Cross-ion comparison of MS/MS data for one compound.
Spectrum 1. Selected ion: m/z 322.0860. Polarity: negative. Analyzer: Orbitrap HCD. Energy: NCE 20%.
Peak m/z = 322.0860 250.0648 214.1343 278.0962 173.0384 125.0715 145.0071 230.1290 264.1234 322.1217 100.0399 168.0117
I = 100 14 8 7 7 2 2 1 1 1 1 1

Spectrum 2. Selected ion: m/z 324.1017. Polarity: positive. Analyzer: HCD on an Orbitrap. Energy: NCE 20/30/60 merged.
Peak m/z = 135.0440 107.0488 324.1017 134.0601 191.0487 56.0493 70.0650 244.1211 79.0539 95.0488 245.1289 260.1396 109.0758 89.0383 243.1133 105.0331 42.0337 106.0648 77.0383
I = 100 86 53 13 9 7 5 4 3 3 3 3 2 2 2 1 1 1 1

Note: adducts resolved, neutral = 323.0933 from 322.0860 as [M-H]-; 323.0944 from 324.1017 as [M+H]+.
1. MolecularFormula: C14H17N3O4S
2. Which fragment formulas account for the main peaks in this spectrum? from the [M+H]+ precursor, 135.0440 C8H7O2+; 134.0601 C8H8NO+; 107.0488 C7H7O+; 95.0488 C6H7O+; 79.0539 C6H7+
3. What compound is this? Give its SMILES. CCn1cc(S(=O)(=O)NCc2ccc(C(=O)O)cc2)nc1C
